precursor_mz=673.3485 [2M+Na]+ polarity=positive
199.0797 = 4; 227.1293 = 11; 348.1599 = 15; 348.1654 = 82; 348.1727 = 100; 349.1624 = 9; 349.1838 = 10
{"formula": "C19H23N3O2", "instrument": "Bruker timsTOF Pro 2", "collision_energy": "60 eV", "ccs": "270.1"}
